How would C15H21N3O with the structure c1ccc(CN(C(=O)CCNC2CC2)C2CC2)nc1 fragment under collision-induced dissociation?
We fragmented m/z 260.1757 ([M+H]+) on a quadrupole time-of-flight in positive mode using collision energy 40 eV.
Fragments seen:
- tall, > 30 %: 92.050 93.058 149.108
- medium, 5–30 %: 70.066 117.058 132.081
